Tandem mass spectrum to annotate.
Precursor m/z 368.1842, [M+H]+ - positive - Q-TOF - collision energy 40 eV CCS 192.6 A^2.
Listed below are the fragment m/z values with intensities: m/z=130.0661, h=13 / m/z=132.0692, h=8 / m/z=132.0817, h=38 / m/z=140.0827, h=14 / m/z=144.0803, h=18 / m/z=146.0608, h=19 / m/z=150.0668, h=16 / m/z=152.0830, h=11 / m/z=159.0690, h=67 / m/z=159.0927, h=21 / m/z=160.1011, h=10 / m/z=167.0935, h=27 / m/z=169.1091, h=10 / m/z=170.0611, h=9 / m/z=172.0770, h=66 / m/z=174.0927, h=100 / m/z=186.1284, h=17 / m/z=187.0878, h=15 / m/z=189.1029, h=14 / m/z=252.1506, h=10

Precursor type [M+H]+; M(neutral) = 368.1842 - 1.0073 = 367.1769 Da.
How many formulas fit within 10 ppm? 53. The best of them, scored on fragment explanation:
C15H22FN7O3 +0.3 ppm, 96%
C18H21N7O2 +3.4 ppm, 96%
C15H25N7O2S -5.8 ppm, 96%
Candidate C18H21N7O2 preferred (+3.4 ppm, RDBE 12); candidates such as C15H22FN7O3 achieve the same coverage only with more heteroatom kinds.
Working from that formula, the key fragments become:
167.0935 C7H11N4O+, loss of C11H11N3O
159.0690 C8H7N4+, loss of C10H15N3O2
152.0830 C7H10N3O+, loss of C11H12N4O
150.0668 C7H8N3O+, loss of C11H14N4O
140.0827 C6H10N3O+, loss of C12H12N4O
Give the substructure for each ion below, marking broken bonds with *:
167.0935 *N1CCCC(c2nc(=O)[nH][nH]2)C1
152.0830 *CCCC(C*)c1nc(=O)[nH][nH]1
150.0668 *CCCC(C*)c1nc(=O)[nH][nH]1
Matched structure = 5-{1-[1-(2-ethylphenyl)-1H-1,2,3-triazole-4-carbonyl]piperidin-3-yl}-2,3-dihydro-1H-1,2,4-triazol-3-one, C18H21N7O2, CCc1ccccc1-n1cc(C(=O)N2CCCC(c3nc(=O)[nH][nH]3)C2)nn1
